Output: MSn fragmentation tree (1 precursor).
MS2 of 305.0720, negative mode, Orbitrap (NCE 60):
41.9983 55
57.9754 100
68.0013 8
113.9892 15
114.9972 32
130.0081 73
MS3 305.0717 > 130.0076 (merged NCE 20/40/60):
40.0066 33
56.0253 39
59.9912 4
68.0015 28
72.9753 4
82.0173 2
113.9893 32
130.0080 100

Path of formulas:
C13H13N4O3S- -(C10H9NO2)-> C3H4N3OS-
Note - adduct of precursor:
[M-H]-
Empirical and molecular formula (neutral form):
C13H14N4O3S
Output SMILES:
CNC(=O)NC(=O)CSc1nnc(Cc2ccccc2)o1
